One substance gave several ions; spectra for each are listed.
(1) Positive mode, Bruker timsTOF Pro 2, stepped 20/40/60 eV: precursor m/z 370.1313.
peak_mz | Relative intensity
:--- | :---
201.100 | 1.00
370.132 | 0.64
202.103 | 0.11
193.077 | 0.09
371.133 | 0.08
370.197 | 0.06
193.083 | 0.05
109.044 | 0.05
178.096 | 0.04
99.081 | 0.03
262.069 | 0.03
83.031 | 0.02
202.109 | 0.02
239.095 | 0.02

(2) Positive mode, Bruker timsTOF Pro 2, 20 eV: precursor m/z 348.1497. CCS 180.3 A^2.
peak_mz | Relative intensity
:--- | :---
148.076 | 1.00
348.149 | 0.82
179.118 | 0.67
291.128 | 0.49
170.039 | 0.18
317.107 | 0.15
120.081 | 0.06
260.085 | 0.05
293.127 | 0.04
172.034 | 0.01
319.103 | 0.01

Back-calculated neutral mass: 347.1421 from 370.1313 as [M+Na]+, 347.1424 from 348.1497 as [M+H]+.
formula	C16H21N5O2S
fragments	from the [M+H]+ precursor, 317.107 C15H17N4O2S+; 291.128 C14H19N4OS+; 179.118 C10H15N2O+; 170.039 C6H8N3OS+; 148.076 C9H10NO+
smiles	CNC(=O)c1ccc(CN(C)C(=O)Nc2nnc(C(C)C)s2)cc1
